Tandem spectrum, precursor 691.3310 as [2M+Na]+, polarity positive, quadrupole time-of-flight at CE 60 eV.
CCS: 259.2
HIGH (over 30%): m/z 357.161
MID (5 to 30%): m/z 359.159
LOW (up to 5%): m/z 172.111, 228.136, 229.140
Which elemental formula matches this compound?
C18H26N2O2S
Annotate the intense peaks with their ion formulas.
228.136 C13H19NNaO+
Deduced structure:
Cc1nc(SC(C)C(=O)NC23CC4CC(CC(C4)C2)C3)oc1C
